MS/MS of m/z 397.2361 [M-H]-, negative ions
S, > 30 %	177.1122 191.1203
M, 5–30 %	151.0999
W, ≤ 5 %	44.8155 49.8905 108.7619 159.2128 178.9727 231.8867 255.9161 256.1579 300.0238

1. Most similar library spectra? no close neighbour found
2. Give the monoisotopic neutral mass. 398.2430
3. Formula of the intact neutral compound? C21H30N6O2
4. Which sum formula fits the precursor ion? C21H29N6O2-
5. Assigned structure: CCc1ccccc1NC(=O)CN(C)C(=O)C(C)N1CCC(c2nnc[nH]2)CC1
6. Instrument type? Bruker timsTOF Pro 2
7. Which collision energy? 40 eV
8. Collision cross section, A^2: 208.2
